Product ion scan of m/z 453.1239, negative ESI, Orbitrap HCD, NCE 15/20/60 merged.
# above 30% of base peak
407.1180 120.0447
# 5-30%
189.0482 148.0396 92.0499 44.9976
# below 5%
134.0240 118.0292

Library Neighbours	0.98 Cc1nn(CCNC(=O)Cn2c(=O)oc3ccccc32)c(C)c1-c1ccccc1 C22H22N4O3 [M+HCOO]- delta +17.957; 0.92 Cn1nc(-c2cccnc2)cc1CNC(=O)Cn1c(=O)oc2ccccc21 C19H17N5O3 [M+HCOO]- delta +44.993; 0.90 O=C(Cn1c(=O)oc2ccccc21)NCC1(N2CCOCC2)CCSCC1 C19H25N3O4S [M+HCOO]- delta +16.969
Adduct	[M+HCOO]-
Neutral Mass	408.1256
Formula	C21H20N4O3S
Smiles	O=C(Cn1c(=O)oc2ccccc21)NCCn1nc(-c2cccs2)cc1C1CC1
